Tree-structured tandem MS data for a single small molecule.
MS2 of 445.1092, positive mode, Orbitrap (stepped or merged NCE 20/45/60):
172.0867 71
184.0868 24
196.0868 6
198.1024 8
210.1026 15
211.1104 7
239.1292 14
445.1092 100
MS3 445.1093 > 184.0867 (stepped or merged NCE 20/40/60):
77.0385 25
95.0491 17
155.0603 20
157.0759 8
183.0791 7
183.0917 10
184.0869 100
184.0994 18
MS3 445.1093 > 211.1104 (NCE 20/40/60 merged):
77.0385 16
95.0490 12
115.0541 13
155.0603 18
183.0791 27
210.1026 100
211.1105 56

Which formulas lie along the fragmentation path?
C21H22ClN4O3S+ -(C10H12ClNO3S)-> C11H10N3+
adduct	[M+H]+
formula	C21H21ClN4O3S
smiles	COc1ccc(Cl)cc1S(=O)(=O)N1CCN(c2ccc(-c3ccccc3)nn2)CC1
